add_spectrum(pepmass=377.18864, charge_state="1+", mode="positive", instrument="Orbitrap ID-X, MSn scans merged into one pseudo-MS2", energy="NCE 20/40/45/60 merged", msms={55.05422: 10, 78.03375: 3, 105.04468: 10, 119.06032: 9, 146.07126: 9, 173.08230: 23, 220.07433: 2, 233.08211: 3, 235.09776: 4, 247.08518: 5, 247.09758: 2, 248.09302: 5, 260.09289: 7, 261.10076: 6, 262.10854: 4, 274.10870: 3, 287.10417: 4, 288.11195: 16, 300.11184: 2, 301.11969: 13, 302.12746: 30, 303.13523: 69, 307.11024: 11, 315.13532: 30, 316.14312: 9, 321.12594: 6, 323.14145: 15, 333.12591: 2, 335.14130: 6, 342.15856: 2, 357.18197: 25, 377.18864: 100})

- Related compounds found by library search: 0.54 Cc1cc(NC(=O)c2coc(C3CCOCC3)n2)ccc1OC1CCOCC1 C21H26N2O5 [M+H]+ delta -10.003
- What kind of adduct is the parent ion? [M+H]+
- Formulas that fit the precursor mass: C21H21FN6 (+0.5 ppm), C15H28F4N2O2S (+1.6 ppm), C22H29ClO3 (+2.2 ppm), C18H22F2N6O (-2.5 ppm), C15H31F2O6P (-3.4 ppm); 41 CHNOPSFCl formulas within 5 ppm
- Chemical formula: C21H21FN6
- Which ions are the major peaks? 357.18197 C21H21N6+, 315.13532 C18H15N6+, 303.13523 C17H15N6+, 302.12746 C17H14N6+, 173.08230 C9H9N4+
- Which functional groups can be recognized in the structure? aniline nitrogen; benzene ring; pyridine; imidazole; aryl fluoride
- Deduced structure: c1(F)c(Nc2ccc(-c3cn(C)cn3)cn2)cc2c(ncn2CC2CC2)c1C
